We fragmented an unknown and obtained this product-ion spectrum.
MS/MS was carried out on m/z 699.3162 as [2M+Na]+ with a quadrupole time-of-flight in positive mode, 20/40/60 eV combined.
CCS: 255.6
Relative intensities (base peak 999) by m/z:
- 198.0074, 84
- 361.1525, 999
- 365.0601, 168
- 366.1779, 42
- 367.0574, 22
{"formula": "C20H22N2O3", "smiles": "CC(Cc1ccc2ccccc2c1)NC(=O)CCN1C(=O)CCC1=O", "name": "3-(2,5-dioxopyrrolidin-1-yl)-N-[1-(naphthalen-2-yl)propan-2-yl]propanamide"}
